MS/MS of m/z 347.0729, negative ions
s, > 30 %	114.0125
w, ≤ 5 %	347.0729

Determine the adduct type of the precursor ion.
[M-H]-
Which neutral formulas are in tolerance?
C9H14ClFN10S (+1.6 ppm), C8H16Cl2F2N8O (+2.8 ppm), C16H17ClN4OS (-2.8 ppm), C16H23Cl2O2P (-3.1 ppm); 57 CHNOPSFCl formulas within 5 ppm
What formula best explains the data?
C16H17ClN4OS
Anyone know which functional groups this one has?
tertiary amine, benzene ring, pyrrolidine, thiazole, aryl chloride
Structure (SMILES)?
Cc1nc2sc(C(c3ccccc3Cl)N3CCCC3)c(O)n2n1
MS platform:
Orbitrap ID-X
Energy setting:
30% (normalized)
